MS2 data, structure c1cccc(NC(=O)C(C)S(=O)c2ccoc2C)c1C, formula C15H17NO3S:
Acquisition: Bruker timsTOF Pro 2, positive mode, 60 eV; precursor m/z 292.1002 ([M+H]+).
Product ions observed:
77.0387   0.11 / 79.0539   0.08 / 91.0548   0.12
93.0579   0.06 / 105.0348   0.04 / 106.0660   1.00
108.0802   0.07 / 116.0510   0.03 / 119.0855   0.03
127.0546   0.03 / 127.0587   0.03 / 134.0621   0.14
